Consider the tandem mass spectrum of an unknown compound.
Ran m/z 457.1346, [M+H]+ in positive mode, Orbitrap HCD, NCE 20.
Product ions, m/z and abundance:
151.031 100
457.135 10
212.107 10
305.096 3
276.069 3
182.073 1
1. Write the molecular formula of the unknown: C24H25ClN2O3S
2. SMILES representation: COc1ccc(S(=O)(=O)Nc2ccccc2CN(C)CC=Cc2ccc(Cl)cc2)cc1
3. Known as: kn-92
